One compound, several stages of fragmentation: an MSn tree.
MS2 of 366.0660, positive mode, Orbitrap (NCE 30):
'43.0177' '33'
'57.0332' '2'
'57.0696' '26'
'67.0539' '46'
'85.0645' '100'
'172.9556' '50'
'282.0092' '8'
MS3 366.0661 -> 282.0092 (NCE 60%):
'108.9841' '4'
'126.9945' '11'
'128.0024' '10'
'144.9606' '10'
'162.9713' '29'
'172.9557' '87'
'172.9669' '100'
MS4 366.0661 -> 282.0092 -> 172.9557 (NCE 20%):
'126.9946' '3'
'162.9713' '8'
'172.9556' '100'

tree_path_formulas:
C18H18Cl2NO3+ -(C5H8O)-> C13H10Cl2NO2+ -(C6H7NO)-> C7H3Cl2O+
Ionization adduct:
[M+H]+
Which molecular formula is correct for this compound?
C18H17Cl2NO3
Elucidated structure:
O=C(Nc1ccccc1OCC1CCCO1)c1cc(Cl)cc(Cl)c1
